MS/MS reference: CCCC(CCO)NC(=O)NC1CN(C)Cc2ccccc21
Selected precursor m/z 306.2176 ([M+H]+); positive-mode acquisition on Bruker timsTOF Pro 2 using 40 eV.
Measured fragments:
105.0705|7 C8H9+
130.0655|5 C9H8N+
131.0732|8 C9H9N+
144.0810|100 C10H10N+
146.0967|98 C10H12N+
Collision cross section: 173.3
